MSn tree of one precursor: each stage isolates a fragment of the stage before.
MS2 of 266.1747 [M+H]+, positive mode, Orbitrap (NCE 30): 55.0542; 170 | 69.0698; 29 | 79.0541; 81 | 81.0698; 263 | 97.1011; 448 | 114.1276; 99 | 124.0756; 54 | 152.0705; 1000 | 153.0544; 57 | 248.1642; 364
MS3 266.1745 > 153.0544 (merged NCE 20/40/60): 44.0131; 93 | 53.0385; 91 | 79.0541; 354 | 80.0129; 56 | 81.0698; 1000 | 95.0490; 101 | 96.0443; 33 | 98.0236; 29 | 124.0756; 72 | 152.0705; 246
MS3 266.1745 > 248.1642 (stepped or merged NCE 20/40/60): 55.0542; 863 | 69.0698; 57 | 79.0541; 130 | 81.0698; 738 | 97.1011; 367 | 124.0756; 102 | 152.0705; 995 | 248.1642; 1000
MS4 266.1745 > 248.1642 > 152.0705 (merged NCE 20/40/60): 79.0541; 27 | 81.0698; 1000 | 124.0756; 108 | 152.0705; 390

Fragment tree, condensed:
C15H24NO3+ -(C7H15N)-> C8H9O3+
C15H24NO3+ -(H2O)-> C15H22NO2+ -(C7H12)-> C8H10NO2+
Formula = C15H23NO3
Smiles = CC1CCC(NC(=O)C2CC=CCC2C(=O)O)CC1
